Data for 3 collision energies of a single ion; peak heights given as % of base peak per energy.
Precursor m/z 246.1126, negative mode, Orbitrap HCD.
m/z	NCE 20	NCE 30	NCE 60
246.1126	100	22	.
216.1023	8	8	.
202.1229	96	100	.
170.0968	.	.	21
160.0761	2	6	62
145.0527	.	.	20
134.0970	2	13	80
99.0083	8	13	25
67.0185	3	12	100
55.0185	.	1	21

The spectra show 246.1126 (C14H16NO3-) as the strongest signal at low energy, with 67.0185 (C4H3O-) taking its place at high energy.
Note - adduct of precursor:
[M-H]-
Formula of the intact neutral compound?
C14H17NO3
Structure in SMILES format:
Cc1cc(C)c(N2CC(C(=O)O)CC2=O)c(C)c1
